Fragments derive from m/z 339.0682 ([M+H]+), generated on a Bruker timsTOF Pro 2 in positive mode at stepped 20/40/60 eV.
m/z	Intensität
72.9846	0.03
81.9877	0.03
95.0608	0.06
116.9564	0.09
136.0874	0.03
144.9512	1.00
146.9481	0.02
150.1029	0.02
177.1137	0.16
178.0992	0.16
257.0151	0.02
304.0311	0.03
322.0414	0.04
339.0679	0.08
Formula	C14H15ClN4O2S
Smiles	Cn1nccc1C1NC(=O)CCC1NC(=O)c1ccsc1Cl
